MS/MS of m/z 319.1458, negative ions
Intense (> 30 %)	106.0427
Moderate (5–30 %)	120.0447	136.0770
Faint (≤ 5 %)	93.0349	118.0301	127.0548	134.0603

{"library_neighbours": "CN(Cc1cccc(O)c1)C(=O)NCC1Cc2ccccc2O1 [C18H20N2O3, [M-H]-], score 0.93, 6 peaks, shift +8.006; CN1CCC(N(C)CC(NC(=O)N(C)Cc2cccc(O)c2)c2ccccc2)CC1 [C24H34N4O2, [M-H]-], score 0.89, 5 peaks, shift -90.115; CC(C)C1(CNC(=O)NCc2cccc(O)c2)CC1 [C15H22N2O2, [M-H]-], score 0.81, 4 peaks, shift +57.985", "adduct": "[M-H]-", "formula": "C20H20N2O2", "fragments": "136.0770 C8H10NO-, 120.0447 C7H6NO-, 106.0427 C7H6O-", "smiles": "CN(Cc1cccc(O)c1)C(=O)NCc1cccc2ccccc12", "name": "3-[(3-hydroxyphenyl)methyl]-3-methyl-1-[(naphthalen-1-yl)methyl]urea", "instrument": "Bruker timsTOF Pro 2", "collision_energy": "60 eV", "ccs": "178.3"}
